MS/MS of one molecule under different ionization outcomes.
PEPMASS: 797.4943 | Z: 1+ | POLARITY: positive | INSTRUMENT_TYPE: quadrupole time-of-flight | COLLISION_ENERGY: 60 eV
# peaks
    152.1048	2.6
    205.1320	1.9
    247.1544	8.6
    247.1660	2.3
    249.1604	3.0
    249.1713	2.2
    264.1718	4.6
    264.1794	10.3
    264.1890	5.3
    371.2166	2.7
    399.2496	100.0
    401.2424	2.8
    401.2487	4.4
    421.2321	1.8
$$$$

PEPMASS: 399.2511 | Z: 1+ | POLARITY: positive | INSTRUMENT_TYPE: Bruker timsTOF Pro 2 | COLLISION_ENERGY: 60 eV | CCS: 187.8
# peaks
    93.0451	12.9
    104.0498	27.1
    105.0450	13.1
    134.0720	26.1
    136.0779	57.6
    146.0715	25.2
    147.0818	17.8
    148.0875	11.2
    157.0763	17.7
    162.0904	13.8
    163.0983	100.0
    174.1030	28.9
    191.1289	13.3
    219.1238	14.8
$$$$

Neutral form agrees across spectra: 398.2435 from 797.4943 as [2M+H]+; 398.2438 from 399.2511 as [M+H]+.
{"formula": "C21H30N6O2", "fragments": "from the [M+H]+ precursor, 174.1030 C10H12N3+; 163.0983 C8H11N4+; 136.0779 C8H10NO+; 134.0720 C7H8N3+; 104.0498 C7H6N+", "smiles": "COc1cc(C(C)NC2CCN(c3nc(C(=O)N(C)C)nc(C)c3C)C2)ccn1"}
